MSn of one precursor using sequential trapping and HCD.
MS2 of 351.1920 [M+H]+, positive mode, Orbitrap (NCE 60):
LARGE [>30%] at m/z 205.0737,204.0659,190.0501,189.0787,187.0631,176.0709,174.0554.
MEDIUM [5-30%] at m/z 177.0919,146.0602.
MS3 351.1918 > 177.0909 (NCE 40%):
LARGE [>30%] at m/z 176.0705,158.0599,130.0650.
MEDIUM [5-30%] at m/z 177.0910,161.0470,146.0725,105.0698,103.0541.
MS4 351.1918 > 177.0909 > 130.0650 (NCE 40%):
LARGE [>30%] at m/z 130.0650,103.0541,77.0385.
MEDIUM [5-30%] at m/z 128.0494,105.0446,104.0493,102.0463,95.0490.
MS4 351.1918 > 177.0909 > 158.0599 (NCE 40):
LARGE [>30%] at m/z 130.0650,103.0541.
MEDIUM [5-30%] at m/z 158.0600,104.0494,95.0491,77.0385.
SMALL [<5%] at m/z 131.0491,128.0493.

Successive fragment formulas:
C18H27N2O5+ -(C7H14N2O3)-> C11H13O2+
FORMULA: C18H26N2O5
CLASS: Organic acids and derivatives > Carboxylic acids and derivatives
SMILES: COc1cc2c(cc1OC)CN(C(=O)NC(CC(C)C)C(=O)O)CC2
